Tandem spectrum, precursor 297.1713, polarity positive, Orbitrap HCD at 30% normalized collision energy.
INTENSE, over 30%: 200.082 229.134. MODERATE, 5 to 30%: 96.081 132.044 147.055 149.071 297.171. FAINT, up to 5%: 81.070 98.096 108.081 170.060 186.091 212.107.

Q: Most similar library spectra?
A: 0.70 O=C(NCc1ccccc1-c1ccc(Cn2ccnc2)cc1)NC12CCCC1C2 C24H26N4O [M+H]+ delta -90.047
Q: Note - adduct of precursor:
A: [M+H]+
Q: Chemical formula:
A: C17H20N4O
Q: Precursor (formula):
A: C17H21N4O+
Q: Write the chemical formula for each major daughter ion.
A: 229.134 C14H17N2O+; 200.082 C11H10N3O+; 132.044 C8H6NO+
Q: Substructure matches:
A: urea, benzene ring, pyrrolidine, imidazole
Q: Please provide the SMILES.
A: O=C(Nc1cccc(Cn2ccnc2)c1)N1C2CCC1CC2
